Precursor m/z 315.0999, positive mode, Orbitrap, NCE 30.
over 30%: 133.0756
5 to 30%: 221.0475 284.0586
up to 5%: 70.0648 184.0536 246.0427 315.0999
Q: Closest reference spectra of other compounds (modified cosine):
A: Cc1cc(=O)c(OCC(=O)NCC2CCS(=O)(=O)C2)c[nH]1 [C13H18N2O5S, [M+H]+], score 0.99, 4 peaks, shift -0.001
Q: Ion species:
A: [M+H]+
Q: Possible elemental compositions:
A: C8H19ClN6O3S (-0.5 ppm), C14H19FN2OS2 (+1.1 ppm), C12H20ClFO6 (-2.0 ppm), C16H15ClN4O (-2.6 ppm), C17H18N2S2 (+4.7 ppm); 34 CHNOPSFCl formulas within 5 ppm
Q: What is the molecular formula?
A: C16H15ClN4O
Q: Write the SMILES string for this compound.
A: CN(c1nc2ccc(Cl)cc2o1)C1CN(c2ccccn2)C1
Q: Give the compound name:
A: 6-chloro-N-methyl-N-[1-(pyridin-2-yl)azetidin-3-yl]-1,3-benzoxazol-2-amine
